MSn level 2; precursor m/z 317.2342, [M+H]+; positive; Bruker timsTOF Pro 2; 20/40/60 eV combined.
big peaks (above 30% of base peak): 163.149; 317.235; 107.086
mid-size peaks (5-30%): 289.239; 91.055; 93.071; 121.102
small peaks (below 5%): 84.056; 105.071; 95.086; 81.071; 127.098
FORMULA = C18H28N4O
SMILES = CN(Cc1nncn1C)C(=O)C12CC3CC(C)(CC(C)(C3)C1)C2
